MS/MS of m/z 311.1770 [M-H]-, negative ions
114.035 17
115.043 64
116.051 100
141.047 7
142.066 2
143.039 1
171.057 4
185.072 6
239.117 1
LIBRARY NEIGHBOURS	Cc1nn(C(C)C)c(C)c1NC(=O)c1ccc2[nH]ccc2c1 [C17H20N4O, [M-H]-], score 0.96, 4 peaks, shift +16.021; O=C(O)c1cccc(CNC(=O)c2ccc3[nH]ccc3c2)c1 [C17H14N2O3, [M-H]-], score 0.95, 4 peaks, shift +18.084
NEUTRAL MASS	312.1838
CANDIDATE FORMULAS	C19H24N2O2 (+1.6 ppm), C17H29O3P (-3.7 ppm), C18H29ClO2 (-4.3 ppm), C14H30FO4P (-7.4 ppm), C16H28N2O2S (-9.2 ppm); 25 CHNOPSFCl formulas within 10 ppm
FORMULA	C19H24N2O2
SMILES	CCOC1CC(NC(=O)c2ccc3cc[nH]c3c2)C12CCCC2
NAME	N-{3-ethoxyspiro[3.4]octan-1-yl}-1H-indole-6-carboxamide
INSTRUMENT	Bruker timsTOF Pro 2
COLLISION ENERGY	60 eV
CCS	187.1
